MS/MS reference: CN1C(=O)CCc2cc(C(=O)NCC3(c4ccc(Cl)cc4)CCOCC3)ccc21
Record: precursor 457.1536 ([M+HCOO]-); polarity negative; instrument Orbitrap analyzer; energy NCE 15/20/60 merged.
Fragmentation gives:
- over 30%: 411.148; 44.998
- 5 to 30%: 159.082; 193.043; 195.059
